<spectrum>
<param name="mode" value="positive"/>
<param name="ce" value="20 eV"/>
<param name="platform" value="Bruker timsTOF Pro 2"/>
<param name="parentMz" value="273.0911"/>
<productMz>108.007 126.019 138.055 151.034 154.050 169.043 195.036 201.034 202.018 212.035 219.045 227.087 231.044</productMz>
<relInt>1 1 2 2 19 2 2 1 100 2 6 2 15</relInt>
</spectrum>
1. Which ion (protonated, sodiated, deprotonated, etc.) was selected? [M+H]+
2. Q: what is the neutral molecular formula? C11H16N2O4S
3. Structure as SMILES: CCn1cc(S(=O)(=O)NCC2CC2)cc1C(=O)O
